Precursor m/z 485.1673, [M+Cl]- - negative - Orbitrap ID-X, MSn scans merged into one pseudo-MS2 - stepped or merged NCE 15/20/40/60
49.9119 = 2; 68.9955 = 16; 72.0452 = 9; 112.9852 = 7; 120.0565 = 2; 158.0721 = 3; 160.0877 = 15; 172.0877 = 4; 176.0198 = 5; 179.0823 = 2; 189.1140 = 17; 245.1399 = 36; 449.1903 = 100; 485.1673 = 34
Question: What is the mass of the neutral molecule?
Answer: 450.1991
Question: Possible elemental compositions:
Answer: C34H26O (-1.0 ppm), C21H37Cl2N2O2P (+2.1 ppm), C21H25F3N6O2 (-2.7 ppm), C18H29ClF2N6O3 (+4.7 ppm), C15H31Cl2F3N8 (-4.9 ppm); 93 CHNOPSFCl formulas within 5 ppm
Question: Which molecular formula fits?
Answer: C21H25F3N6O2
Question: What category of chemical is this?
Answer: Pyridopyrimidines
Question: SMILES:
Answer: CCC(=O)N1CCC(Nc2ncnc3c2CN(c2cnc(OC)c(C(F)(F)F)c2)CC3)C1
Question: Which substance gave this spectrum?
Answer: Leniolisib
